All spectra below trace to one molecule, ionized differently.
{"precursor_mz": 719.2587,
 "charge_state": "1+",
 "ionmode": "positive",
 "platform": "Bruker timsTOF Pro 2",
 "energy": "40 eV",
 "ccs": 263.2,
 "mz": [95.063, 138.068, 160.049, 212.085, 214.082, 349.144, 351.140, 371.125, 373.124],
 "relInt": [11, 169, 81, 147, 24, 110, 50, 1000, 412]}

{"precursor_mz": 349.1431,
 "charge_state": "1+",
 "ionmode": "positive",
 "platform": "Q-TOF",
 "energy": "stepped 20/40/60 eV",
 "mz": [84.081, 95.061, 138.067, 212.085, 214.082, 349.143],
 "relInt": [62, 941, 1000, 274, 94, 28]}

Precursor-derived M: 348.1347 from 719.2587 as [2M+Na]+, 348.1358 from 349.1431 as [M+H]+.
1. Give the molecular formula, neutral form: C17H21ClN4O2
2. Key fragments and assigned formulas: from the [M+H]+ precursor, 212.085 C11H15ClNO+; 138.067 C6H8N3O+; 95.061 C5H7N2+; 84.081 C5H10N+
3. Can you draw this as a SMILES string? Cn1ccnc1CNC(=O)N1CCC(Oc2ccccc2Cl)CC1
4. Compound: 4-(2-chlorophenoxy)-N-[(1-methyl-1H-imidazol-2-yl)methyl]piperidine-1-carboxamide
